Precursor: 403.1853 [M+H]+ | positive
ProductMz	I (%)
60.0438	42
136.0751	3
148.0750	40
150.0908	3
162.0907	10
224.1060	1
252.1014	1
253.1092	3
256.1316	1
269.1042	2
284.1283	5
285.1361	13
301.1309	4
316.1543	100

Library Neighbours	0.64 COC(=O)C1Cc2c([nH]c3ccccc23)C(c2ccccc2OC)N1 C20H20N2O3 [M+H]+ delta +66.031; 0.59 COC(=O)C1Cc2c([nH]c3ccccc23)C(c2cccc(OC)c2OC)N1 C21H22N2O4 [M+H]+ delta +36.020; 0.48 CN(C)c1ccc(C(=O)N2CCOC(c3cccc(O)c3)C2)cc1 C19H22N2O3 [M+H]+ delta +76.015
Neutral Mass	402.1791
Formula	C21H26N2O6
Rdbe	10
Class	Stilbenes
Name	Ombrabulin
Smiles	COc1ccc(C=Cc2cc(OC)c(OC)c(OC)c2)cc1NC(=O)C(N)CO
Instrument	Orbitrap ID-X
Collision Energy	30% (normalized)
